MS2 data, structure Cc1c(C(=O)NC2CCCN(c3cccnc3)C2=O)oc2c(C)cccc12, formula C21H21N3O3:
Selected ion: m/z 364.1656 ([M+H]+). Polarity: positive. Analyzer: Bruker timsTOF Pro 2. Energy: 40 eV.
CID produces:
**> 30 %** 173.060 [C11H9O2+]; 147.092 [C9H11N2+]
**5–30 %** 364.168 [C21H22N3O3+]; 318.125 [C19H16N3O2+]; 191.106
**≤ 5 %** 346.156 [C21H20N3O2+]; 290.129 [C18H16N3O+]; 226.123 [C15H16NO+]; 218.094 [C11H12N3O2+]; 190.099 [C10H12N3O+]; 175.088 [C10H11N2O+]; 119.061 [C7H7N2+]; 117.070 [C9H9+]; 115.055 [C9H7+]; 105.045 [C6H5N2+]; 94.053 [C5H6N2+]
Ion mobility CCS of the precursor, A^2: 197.3
